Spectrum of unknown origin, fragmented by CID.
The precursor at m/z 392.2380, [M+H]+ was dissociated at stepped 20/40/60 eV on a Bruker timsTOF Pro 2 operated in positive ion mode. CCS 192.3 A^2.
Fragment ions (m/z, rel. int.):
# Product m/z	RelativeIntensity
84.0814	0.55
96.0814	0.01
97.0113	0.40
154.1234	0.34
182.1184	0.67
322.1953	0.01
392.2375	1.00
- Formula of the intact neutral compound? C21H33N3O2S
- What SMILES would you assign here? CC(C)C(=O)N1CCCCC1C(=O)NCC1CCCN(Cc2cccs2)C1
